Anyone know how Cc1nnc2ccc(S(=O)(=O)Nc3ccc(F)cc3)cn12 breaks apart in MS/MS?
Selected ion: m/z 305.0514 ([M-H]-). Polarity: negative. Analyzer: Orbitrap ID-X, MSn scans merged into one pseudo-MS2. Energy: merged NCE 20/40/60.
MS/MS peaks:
50.0035 / 0.09 | 88.0192 / 0.05 | 89.0271 / 0.05 | 90.0349 / 0.06 | 91.0301 / 0.14 |
103.0302 / 0.05 | 108.0255 / 0.03 | 109.0327 / 0.10 | 110.0411 / 0.48 | 111.0252 / 0.06 |
119.0489 / 0.07 | 132.0566 / 0.31 | 134.0409 / 0.03 | 146.0596 / 0.31 | 148.0512 / 0.04 |
171.0486 / 0.03 | 197.0519 / 0.06 | 198.0597 / 1.00 | 199.0550 / 0.03 | 305.0513 / 0.92
